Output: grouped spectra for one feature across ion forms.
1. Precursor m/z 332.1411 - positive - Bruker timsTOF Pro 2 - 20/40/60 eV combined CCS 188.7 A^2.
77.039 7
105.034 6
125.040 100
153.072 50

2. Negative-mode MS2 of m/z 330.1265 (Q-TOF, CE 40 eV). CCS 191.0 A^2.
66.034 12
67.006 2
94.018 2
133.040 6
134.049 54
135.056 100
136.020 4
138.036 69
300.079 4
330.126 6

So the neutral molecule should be 331.1338 from 332.1411 as [M+H]+; 331.1338 from 330.1265 as [M-H]-.
{"formula": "C17H18FN3O3", "fragments": "from the [M+H]+ precursor, 153.072 C9H10FO+, 125.040 C7H6FO+, 105.034 C7H5O+, 77.039 C6H5+", "name": "2-cyclopropyl-N-[(4-ethoxy-3-fluorophenyl)methyl]-6-oxo-1,6-dihydropyrimidine-4-carboxamide", "smiles": "CCOc1ccc(CNC(=O)c2cc(=O)[nH]c(C3CC3)n2)cc1F"}
